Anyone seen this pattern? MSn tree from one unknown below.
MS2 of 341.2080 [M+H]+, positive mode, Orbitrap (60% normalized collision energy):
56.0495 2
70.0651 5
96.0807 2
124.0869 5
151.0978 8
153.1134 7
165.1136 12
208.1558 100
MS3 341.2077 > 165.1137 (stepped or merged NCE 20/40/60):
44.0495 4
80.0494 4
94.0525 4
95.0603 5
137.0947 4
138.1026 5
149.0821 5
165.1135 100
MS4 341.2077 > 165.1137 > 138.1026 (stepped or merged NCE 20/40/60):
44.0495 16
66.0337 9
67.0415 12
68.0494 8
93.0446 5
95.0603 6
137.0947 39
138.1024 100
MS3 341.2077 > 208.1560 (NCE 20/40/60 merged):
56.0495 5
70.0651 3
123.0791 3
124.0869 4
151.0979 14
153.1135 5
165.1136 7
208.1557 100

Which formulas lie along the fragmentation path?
C18H25N6O+ -(C10H12N2O)-> C8H13N4+ -(CHN)-> C7H12N3+
C18H25N6O+ -(C8H7NO)-> C10H18N5+
formula	C18H24N6O
smiles	Cc1cccc(NC(=O)N2CCN(c3cnnc(N(C)C)c3)CC2)c1
